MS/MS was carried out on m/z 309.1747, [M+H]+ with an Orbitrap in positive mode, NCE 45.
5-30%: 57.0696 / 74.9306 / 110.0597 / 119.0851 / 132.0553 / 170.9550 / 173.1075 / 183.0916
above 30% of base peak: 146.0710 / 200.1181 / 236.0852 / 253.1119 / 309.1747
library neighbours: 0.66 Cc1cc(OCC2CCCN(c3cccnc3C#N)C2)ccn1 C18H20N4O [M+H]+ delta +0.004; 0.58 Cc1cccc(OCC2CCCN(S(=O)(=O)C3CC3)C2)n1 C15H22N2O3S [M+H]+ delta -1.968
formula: C15H24N4OS
fragments: 253.1119 C11H17N4OS+; 236.0852 C11H14N3OS+; 146.0710 C8H8N3+; 110.0597 C6H8NO+; 57.0696 C4H9+
diagnostic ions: 57.0696 = butyl cation
smiles: C1CN(c2cc(C)nc(SC)n2)CC1C(=O)NC(C)(C)C
